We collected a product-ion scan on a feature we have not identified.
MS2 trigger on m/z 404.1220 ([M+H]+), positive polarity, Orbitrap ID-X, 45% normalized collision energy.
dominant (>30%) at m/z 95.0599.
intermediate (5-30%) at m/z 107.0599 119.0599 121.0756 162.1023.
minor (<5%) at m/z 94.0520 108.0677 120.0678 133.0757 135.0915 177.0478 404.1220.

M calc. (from [M+H]+): 404.1220 - 1.0073 = 403.1147 Da
With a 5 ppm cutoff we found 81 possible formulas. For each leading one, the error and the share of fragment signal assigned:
C20H16F3N3O3 +0.9 ppm, 100%
C26H17N3S +1.0 ppm, 100%
C18H13N9O3 +1.5 ppm, 100%
C18H21N5O2S2 +2.6 ppm, 100%
Fragment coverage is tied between C18H21N5O2S2 and C26H17N3S; the assignment is C18H21N5O2S2 (+2.6 ppm, RDBE 11).
Top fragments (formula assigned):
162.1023 C9H12N3+, loss of C9H10N2O2S2
133.0757 C8H9N2+, loss of C10H13N3O2S2
121.0756 C7H9N2+, loss of C11H13N3O2S2
119.0599 C7H7N2+, loss of C11H15N3O2S2
108.0677 C6H8N2+, loss of C12H14N3O2S2
107.0599 C6H7N2+, loss of C12H15N3O2S2
95.0599 C5H7N2+, loss of C13H15N3O2S2
Bond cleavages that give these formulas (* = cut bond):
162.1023 *N1CCN(c2ccccn2)CC1
95.0599 *c1ccnn1CC
Output: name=1-{[4-(1-ETHYL-1H-PYRAZOL-5-YL)THIOPHEN-2-YL]SULFONYL}-4-(PYRIDIN-2-YL)PIPERAZINE; formula=C18H21N5O2S2; smiles=C1CN(c2ccccn2)CCN1S(=O)(=O)c1cc(-c2ccnn2CC)cs1
